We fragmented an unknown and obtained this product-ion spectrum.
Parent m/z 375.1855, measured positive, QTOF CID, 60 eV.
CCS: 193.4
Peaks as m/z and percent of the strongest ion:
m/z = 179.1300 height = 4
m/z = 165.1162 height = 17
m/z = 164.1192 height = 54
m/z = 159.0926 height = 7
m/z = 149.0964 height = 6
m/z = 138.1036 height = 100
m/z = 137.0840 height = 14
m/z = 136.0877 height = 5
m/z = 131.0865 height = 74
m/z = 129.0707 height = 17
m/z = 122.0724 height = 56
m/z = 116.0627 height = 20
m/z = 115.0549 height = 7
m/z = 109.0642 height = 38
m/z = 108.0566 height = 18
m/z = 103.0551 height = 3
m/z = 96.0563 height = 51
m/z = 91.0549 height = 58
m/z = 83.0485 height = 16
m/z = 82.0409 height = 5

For [M+H]+ the neutral molecule weighs 375.1855 - 1.0073 = 374.1782.
formula_candidates=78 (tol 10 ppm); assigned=C19H26N4O2S; error=+1.5 ppm; rdbe=9
Proposed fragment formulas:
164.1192 C9H14N3+, loss of C10H13NO2S
138.1036 C7H12N3+, loss of C12H15NO2S
131.0865 C10H11+, loss of C9H16N4O2S
129.0707 C10H9+, loss of C9H18N4O2S
122.0724 C6H8N3+, loss of C13H19NO2S
116.0627 C9H8+, loss of C10H19N4O2S
108.0566 C5H6N3+, loss of C14H21NO2S
96.0563 C4H6N3+, loss of C15H21NO2S
91.0549 C7H7+, loss of C12H20N4O2S; benzyl/tropylium
Rough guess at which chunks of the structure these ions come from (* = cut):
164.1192 *C(C)c1nnc2n1CCCCC2
138.1036 *c1nnc2n1CCCCC2
131.0865 *c1ccc2c(c1)CCCC2
129.0707 *c1ccc2c(c1)CCCC2
Formula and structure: C19H26N4O2S; CC(NS(=O)(=O)c1ccc2c(c1)CCCC2)c1nnc2n1CCCCC2
